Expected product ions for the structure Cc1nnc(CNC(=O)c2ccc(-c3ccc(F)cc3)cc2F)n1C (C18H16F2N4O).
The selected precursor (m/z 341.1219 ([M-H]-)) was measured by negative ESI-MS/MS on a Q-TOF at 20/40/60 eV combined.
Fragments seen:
strong (>30%): 169.0461 189.0519 119.0302 341.1220
